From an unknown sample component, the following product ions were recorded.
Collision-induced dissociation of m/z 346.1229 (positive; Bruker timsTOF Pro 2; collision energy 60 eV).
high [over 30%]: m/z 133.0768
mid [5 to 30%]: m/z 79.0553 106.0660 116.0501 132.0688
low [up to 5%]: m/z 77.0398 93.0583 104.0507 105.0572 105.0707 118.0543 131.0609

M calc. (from [M+H]+): 346.1229 - 1.0073 = 345.1156 Da
Against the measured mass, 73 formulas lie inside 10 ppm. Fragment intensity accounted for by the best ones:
C17H19N3O3S +2.6 ppm, 100%
C13H19N3O8 -4.6 ppm, 100%
C18H12FN7 +5.2 ppm, 100%
Equally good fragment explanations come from C17H19N3O3S and C13H19N3O8. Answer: C17H19N3O3S, with +2.6 ppm error and RDBE 10.
Going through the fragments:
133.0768 C8H9N2+, loss of C9H11NO3S
132.0688 C8H8N2+, loss of C9H12NO3S
116.0501 C8H6N+, loss of C9H14N2O3S
106.0660 C7H8N+, loss of C10H12N2O3S
77.0398 C6H5+, loss of C11H15N3O3S; phenyl
Verdict: S(=O)(=O)(Nc1ccc2c(c1)CCN2C(N)=O)c1cc(C)ccc1C (formula C17H19N3O3S).
